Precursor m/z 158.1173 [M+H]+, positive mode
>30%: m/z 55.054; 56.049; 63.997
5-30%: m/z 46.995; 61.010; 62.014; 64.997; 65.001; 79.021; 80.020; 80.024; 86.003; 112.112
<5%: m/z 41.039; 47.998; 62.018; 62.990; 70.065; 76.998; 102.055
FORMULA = C8H15NO2
DIAGNOSTIC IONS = 70.065 = pyrrolinium (proline/pyrrolidine immonium)
SMILES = CC1CCC(C)N1CC(=O)O
INSTRUMENT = Orbitrap ID-X
COLLISION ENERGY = NCE 60%
